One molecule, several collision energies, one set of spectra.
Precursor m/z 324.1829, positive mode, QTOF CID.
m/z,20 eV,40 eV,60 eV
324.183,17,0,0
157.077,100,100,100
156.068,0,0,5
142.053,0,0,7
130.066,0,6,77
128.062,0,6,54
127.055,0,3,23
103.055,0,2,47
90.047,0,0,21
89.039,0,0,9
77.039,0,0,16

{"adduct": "[M+H]+", "formula": "C18H21N5O", "smiles": "c1cnn(CC2CN(Cc3ccc(-n4cccn4)cc3)CCO2)c1"}
